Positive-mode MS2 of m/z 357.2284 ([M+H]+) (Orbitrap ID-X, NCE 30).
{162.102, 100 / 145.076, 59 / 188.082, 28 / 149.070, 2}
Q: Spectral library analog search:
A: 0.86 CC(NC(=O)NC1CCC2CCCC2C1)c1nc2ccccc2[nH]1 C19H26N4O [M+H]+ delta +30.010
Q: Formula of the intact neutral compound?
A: C20H28N4O2
Q: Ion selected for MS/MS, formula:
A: C20H29N4O2+
Q: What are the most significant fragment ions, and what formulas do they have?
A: 188.082 C10H10N3O+; 162.102 C9H12N3+; 145.076 C9H9N2+
Q: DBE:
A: 9
Q: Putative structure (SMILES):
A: Cc1ccc2nc(CNC(=O)NC3CCC4(CCOCC4)CC3)cn2c1
